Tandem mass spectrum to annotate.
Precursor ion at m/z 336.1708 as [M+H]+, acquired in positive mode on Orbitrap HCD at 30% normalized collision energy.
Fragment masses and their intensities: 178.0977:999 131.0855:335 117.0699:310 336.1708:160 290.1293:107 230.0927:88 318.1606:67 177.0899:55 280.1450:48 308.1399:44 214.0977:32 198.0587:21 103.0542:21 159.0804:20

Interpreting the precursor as [M+H]+ gives M = 336.1708 - 1.0073, i.e. 335.1635 Da.
We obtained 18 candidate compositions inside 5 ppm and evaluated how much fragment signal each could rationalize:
C11H23FN7O2P +0.1 ppm, 99%
C20H21N3O2 +0.4 ppm, 99%
C10H19F2N9O2 +1.6 ppm, 99%
C17H22FN3O3 -3.0 ppm, 97%
C8H24F2N7O3P -3.3 ppm, 96%
Tied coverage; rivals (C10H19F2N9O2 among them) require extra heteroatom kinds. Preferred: C20H21N3O2, +0.4 ppm, RDBE 12.
Candidate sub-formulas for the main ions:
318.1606 C20H20N3O+, loss of water (H2O)
290.1293 C18H16N3O+, loss of C2H6O
280.1450 C17H18N3O+, loss of C3H4O
230.0927 C12H12N3O2+, loss of C8H10
178.0977 C9H12N3O+, loss of C11H10O
131.0855 C10H11+, loss of C10H11N3O2
117.0699 C9H9+, loss of C11H13N3O2
Proposed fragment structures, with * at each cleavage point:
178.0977 *Nc1cccc(N2CCNC2=O)c1
131.0855 *C1(c2ccccc2)CCC1
So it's c1ccc(N2CCNC2=O)cc1NC(=O)C1(c2ccccc2)CCC1, which fits C20H21N3O2.
